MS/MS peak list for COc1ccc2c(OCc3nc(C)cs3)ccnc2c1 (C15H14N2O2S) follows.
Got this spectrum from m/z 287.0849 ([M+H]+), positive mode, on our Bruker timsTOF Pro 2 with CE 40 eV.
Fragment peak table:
intense: m/z 112.0222 [C5H6NS+]
moderate: m/z 70.9958, 72.0037, 85.0113, 158.0611 [C10H8NO+]
faint: m/z 188.0712 [C11H10NO2+]
Collision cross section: 161.9
